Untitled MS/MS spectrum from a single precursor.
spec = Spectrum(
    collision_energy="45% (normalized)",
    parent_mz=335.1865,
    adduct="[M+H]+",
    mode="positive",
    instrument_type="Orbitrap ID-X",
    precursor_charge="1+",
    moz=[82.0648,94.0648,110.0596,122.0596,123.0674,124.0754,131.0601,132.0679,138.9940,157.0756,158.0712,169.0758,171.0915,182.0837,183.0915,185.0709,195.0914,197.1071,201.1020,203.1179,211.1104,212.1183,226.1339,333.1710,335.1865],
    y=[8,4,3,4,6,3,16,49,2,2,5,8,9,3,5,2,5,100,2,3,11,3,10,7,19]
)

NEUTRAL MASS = 334.1794
PRECURSOR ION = C20H23N4O+
FRAGMENTS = 197.1071 C13H13N2+; 132.0679 C8H8N2+; 131.0601 C8H7N2+
FORMULA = C20H22N4O
RDBE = 12
GROUPS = tertiary amine, pyridine, piperidine
SMILES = Cn1ccc(CN2CCC(c3ccc4cccnc4n3)CC2)cc1=O
